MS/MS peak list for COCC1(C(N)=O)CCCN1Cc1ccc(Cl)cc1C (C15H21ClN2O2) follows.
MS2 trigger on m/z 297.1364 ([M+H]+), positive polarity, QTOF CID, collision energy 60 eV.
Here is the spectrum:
m/e|I|ion
77.039|30|C6H5+
102.047|5|C8H6+
103.055|56|C8H7+
104.062|27|C8H8+
139.032|100|C8H8Cl+
